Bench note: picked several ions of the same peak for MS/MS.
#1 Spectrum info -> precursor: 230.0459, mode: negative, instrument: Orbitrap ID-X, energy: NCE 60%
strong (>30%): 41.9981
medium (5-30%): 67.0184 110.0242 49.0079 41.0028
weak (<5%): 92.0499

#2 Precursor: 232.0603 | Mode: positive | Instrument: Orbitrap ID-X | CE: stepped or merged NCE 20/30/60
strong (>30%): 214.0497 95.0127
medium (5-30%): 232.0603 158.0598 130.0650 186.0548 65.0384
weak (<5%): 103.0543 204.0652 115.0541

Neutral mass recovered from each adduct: 231.0532 from 230.0459 as [M-H]-, 231.0530 from 232.0603 as [M+H]+.
formula: C12H9NO4
fragments: from the [M-H]- precursor, 110.0242 C5H4NO2-, 67.0184 C4H3O-, 49.0079 C4H-, 41.9981 CNO-
smiles: O=C(O)c1cccc(NC(=O)c2ccco2)c1
name: 3-(furan-2-amido)benzoic acid
